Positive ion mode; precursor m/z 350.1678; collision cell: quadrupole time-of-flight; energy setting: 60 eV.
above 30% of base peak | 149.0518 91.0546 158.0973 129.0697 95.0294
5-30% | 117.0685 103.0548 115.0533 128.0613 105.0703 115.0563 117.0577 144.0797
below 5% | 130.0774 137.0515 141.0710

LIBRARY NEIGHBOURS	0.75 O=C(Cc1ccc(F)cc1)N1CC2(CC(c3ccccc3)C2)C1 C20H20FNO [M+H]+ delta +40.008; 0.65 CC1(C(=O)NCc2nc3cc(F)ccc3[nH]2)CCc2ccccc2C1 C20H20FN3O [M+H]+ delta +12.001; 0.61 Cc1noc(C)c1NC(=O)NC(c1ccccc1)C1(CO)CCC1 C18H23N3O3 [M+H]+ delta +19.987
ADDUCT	[M+H-NH3]+
FORMULA	C21H23FN4O
SMILES	NCC1(c2ccccc2)CCN(Cc2nc(-c3ccc(F)cc3)no2)CC1
NAME	1-(1-{[3-(4-fluorophenyl)-1,2,4-oxadiazol-5-yl]methyl}-4-phenylpiperidin-4-yl)methanamine
